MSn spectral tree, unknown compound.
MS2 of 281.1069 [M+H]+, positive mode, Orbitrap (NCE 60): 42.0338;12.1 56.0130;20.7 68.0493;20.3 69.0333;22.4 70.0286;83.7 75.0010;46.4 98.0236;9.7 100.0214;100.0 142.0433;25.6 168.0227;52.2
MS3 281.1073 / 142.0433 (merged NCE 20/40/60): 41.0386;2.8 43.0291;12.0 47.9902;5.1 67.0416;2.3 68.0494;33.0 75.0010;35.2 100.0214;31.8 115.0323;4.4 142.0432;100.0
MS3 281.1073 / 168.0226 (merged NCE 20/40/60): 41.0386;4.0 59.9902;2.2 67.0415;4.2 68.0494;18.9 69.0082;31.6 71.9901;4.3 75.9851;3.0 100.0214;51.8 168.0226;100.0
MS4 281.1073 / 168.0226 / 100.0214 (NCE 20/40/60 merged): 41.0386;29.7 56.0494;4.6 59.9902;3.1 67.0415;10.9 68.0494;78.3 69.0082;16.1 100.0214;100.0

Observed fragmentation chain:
C12H17N4O2S+, minus C7H9NO2 gives C5H8N3S+
C12H17N4O2S+, minus C6H11NO gives C6H6N3OS+
What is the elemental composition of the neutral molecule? C12H16N4O2S. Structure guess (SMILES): O=C(Nc1nc(C2CC2)ns1)N1CCC2(O)CC2C1.
